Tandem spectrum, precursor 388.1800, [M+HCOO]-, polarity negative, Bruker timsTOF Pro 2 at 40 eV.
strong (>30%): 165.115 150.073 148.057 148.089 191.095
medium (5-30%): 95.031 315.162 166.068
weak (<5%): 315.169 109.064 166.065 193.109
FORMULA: C18H22FN5O
SMILES: c1(CC)nc2n(n1)CC(NC(=O)NC1CC1c1cccc(F)c1)CC2
NAME: 1-{2-ethyl-5H,6H,7H,8H-[1,2,4]triazolo[1,5-a]pyridin-6-yl}-3-[(1R,2S)-2-(3-fluorophenyl)cyclopropyl]urea
